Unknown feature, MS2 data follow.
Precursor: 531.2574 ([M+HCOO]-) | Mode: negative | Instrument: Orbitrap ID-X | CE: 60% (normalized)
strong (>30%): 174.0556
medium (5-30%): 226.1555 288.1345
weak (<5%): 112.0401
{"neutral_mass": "486.2591", "precursor_ion": "C25H35N6O7-", "fragments": "288.1345 C15H18N3O3-; 226.1555 C11H20N3O2-; 174.0556 C10H8NO2-; 112.0401 C5H6NO2-", "formula": "C24H34N6O5", "rdbe": "11", "groups": "amide, guanidine, benzene ring", "name": "Ac-Leu-Arg-AMC", "smiles": "c1(C)cc(=O)oc2cc(NC(=O)C(CCCN=C(N)N)NC(=O)C(CC(C)C)NC(C)=O)ccc12"}
